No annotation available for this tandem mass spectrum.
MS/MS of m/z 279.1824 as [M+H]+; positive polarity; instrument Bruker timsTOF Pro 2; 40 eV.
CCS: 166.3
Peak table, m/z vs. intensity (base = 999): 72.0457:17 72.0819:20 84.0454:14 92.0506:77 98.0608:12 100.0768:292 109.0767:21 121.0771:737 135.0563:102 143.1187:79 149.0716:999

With [M+H]+ as the ion type, we get M = 279.1824 - 1.0073 = 278.1751.
Mass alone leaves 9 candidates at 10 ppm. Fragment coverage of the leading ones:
C11H23FN4O3 -1.1 ppm, 17%
C12H27N2O3P -2.9 ppm, 17%
C14H22N4O2 +3.0 ppm, 98%
C13H27ClN2O2 -3.5 ppm, 16%
C11H26N4O2S -9.1 ppm, 17%
Since C14H22N4O2 explains more fragment intensity than any rival, it was chosen (+3.0 ppm, RDBE 6).
Formulas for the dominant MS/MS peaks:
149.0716 C8H9N2O+, loss of C6H14N2O
143.1187 C7H15N2O+, loss of C7H8N2O
135.0563 C7H7N2O+, loss of C7H16N2O
121.0771 C7H9N2+, loss of C7H14N2O2
100.0768 C5H10NO+, loss of C9H13N3O
Interpreted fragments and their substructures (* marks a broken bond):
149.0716 *CC(=O)Nc1ccc(C)cn1
143.1187 *CN(C)CCC(=O)NCC
135.0563 *C(=O)Nc1ccc(C)cn1
100.0768 *CCC(=O)NCC
Compound: CCNC(=O)CCN(C)CC(=O)Nc1ccc(C)cn1; Formula: C14H22N4O2
